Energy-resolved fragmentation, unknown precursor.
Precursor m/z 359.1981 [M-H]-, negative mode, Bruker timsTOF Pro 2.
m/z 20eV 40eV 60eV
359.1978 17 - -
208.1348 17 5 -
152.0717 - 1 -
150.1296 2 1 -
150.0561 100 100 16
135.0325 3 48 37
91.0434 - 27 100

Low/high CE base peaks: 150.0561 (C8H8NO2-) / 91.0434 (C6H5N-).
formula: C20H28N2O4
smiles: COC(=O)c1cccc(NC(=O)C2(CC(=O)NC(C)(C)C)CCCC2)c1
